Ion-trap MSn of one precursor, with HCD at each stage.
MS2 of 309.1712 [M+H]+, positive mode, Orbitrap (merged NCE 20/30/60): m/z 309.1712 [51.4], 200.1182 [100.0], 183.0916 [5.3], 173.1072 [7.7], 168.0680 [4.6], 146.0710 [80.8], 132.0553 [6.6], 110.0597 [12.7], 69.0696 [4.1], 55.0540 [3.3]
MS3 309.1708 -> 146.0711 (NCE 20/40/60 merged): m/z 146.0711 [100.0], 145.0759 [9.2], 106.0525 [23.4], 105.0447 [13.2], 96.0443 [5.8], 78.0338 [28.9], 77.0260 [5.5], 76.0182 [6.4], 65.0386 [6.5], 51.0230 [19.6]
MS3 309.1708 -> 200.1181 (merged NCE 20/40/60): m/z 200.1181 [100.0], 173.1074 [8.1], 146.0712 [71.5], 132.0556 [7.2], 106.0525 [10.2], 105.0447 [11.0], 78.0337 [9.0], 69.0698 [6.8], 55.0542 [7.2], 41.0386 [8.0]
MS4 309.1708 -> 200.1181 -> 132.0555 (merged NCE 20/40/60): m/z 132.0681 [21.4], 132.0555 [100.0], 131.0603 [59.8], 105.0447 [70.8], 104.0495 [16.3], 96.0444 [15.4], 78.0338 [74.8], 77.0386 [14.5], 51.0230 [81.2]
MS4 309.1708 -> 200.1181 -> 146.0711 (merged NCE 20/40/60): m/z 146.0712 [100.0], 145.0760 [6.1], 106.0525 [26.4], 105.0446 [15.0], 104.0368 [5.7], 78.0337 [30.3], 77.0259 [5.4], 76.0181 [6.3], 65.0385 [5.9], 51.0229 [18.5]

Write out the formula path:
C18H21N4O+ -(C10H13NO)-> C8H8N3+
C18H21N4O+ -(C6H7NO)-> C12H14N3+ -(C5H8)-> C7H6N3+
C18H21N4O+ -(C6H7NO)-> C12H14N3+ -(C4H6)-> C8H8N3+
Formula	C18H20N4O
Smiles	Cc1cc(OCC2CCCN(c3cccnc3C#N)C2)ccn1
